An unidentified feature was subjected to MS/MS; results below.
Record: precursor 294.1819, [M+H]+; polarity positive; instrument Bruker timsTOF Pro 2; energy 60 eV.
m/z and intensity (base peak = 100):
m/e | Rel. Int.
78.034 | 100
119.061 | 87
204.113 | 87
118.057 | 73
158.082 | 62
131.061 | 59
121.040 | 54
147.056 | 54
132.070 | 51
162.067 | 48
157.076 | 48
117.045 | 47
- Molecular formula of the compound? C15H23N3O3
- Deduced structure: CCCNC(=O)c1ccc(N2CC(OC)CC2CO)nc1
- Can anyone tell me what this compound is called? 6-[(2S,4S)-2-(hydroxymethyl)-4-methoxypyrrolidin-1-yl]-N-propylpyridine-3-carboxamide
